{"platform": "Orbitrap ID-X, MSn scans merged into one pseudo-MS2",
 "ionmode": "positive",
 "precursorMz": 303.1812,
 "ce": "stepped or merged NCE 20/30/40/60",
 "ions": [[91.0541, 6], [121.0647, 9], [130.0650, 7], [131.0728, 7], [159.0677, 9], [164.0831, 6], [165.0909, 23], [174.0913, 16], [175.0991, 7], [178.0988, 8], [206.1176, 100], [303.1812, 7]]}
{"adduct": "[M+H]+", "precursor_ion": "C16H23N4O2+", "formula": "C16H22N4O2", "smiles": "COc1cc2c(cc1OC)CN(Cc1nnc(C)n1C)CC2"}
